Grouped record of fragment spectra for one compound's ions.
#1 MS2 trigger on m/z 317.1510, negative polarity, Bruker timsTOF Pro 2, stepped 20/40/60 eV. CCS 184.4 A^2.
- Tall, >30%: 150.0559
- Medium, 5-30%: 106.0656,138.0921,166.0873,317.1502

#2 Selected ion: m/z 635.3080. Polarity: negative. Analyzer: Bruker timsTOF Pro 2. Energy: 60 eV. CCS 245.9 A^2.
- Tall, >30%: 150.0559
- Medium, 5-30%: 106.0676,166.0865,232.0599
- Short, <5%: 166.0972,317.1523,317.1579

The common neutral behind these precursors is 318.1583 from 317.1510 as [M-H]-, 318.1576 from 635.3080 as [2M-H]-.
{"formula": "C17H22N2O4", "fragments": "from the [M-H]- precursor, 166.0873 C9H12NO2-, 150.0559 C8H8NO2-, 138.0921 C8H12NO-, 106.0656 C7H8N-", "smiles": "Cc1ccc(C(=O)O)cc1NC(=O)CCC(=O)NC1CCCC1", "name": "3-[3-(cyclopentylcarbamoyl)propanamido]-4-methylbenzoic acid"}
